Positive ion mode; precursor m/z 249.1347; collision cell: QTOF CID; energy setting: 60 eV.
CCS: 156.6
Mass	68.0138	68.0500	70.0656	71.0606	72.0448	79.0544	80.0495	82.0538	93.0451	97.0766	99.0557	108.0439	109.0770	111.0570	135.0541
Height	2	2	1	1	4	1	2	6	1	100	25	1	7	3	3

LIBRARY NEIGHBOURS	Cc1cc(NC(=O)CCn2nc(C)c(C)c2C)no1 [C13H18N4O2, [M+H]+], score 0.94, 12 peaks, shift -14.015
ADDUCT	[M+H]+
FORMULA	C12H16N4O2
FRAGMENTS	109.0770 C6H9N2+, 99.0557 C4H7N2O+, 97.0766 C5H9N2+, 82.0538 C4H6N2+, 72.0448 C3H6NO+
GROUPS	amide, pyrazole
SMILES	Cc1cc(C)n(CCC(=O)Nc2cc(C)on2)n1
NAME	3-(3,5-dimethyl-1H-pyrazol-1-yl)-N-(5-methyl-1,2-oxazol-3-yl)propanamide
